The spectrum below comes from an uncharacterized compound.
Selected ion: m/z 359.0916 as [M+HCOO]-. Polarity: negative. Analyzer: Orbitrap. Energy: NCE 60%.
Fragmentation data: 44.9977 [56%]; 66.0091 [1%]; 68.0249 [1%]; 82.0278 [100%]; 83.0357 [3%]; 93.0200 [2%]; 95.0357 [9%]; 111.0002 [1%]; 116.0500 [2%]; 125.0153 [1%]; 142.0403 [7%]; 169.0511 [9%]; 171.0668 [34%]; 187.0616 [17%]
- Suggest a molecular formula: C16H15ClN4O
- Candidate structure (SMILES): Clc1cccc(COc2ccccc2CNc2ncn[nH]2)c1
